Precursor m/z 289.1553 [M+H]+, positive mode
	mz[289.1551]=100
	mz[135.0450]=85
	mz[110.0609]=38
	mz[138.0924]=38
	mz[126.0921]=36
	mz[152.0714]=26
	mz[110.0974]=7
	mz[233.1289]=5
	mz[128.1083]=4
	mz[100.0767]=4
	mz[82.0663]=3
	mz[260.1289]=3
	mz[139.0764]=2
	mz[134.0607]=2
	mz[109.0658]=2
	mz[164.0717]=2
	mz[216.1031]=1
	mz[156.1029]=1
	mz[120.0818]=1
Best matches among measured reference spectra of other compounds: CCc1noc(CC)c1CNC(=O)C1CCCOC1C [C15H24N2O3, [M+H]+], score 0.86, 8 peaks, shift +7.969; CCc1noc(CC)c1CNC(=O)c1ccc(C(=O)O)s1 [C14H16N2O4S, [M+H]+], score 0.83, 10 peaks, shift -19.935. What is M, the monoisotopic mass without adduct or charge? 288.1474. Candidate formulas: C16H20N2O3 (+2.2 ppm), C14H22F2N2S (+2.9 ppm), C14H25O4P (-3.5 ppm), C11H20F4N2O2 (+6.7 ppm), C13H24N2O3S (-9.5 ppm); 20 CHNOPSFCl formulas within 10 ppm. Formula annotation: C16H20N2O3. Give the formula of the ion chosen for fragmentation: C16H21N2O3+. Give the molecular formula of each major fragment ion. 152.0714 C8H10NO2+, 138.0924 C8H12NO+, 135.0450 C8H7O2+, 126.0921 C7H12NO+, 110.0609 C6H8NO+. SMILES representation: O=C(NCc1c(CC)noc1CC)c1ccc(O)cc1C. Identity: N-[(3,5-diethyl-1,2-oxazol-4-yl)methyl]-4-hydroxy-2-methylbenzamide. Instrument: Bruker timsTOF Pro 2. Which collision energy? 20 eV. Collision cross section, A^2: 172.2.
